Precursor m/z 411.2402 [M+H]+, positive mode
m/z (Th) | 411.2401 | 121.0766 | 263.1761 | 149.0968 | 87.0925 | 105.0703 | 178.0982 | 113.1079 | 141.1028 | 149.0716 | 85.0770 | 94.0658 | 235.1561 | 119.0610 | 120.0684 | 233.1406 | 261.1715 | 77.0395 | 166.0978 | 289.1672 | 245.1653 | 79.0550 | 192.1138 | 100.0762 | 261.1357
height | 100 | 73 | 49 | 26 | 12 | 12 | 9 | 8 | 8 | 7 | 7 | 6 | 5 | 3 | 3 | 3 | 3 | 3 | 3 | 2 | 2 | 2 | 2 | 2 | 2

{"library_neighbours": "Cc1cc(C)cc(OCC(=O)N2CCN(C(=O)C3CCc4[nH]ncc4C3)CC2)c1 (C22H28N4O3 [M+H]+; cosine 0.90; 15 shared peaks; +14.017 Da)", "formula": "C23H30N4O3", "name": "2-(2,4-dimethylphenoxy)-1-[4-(4,5,6,7-tetrahydro-1H-indazole-5-carbonyl)piperazin-1-yl]propan-1-one", "smiles": "Cc1ccc(OC(C)C(=O)N2CCN(C(=O)C3CCc4[nH]ncc4C3)CC2)c(C)c1", "instrument": "Bruker timsTOF Pro 2", "collision_energy": "20/40/60 eV combined", "ccs": "188.4"}
